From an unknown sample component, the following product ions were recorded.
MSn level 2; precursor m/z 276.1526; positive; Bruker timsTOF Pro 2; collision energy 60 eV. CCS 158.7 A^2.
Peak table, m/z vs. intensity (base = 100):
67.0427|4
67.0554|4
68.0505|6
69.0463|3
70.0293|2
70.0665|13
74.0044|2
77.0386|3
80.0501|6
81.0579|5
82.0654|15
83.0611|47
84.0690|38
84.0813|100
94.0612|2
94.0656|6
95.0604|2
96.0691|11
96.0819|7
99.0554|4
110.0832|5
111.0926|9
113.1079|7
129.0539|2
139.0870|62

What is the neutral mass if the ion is [M+H]+? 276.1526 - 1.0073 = 275.1453 Da.
Mass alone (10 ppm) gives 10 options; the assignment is C12H19F2N3O2, error +2.9 ppm, RDBE 4.
Main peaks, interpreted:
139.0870 C7H11N2O+, loss of C5H9F2NO
96.0691 C5H8N2+, loss of C7H12F2NO2
84.0813 C5H10N+, loss of C7H10F2N2O2
84.0690 C4H8N2+, loss of C8H12F2NO2
83.0611 C4H7N2+, loss of C8H13F2NO2
82.0654 C5H8N+, loss of C7H12F2N2O2
70.0665 C4H8N+, loss of C8H12F2N2O2
Assign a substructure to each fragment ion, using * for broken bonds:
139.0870 *N1CCN(C2CC2)C(=O)C1
84.0813 *CCN(*)C1CC1
82.0654 *CCN(*)C1CC1
70.0665 *CN(*)C1CC1
Identified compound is 4-cyclopropyl-N-(3,3-difluorobutyl)-3-oxopiperazine-1-carboxamide; C12H19F2N3O2; CC(F)(F)CCNC(=O)N1CCN(C2CC2)C(=O)C1
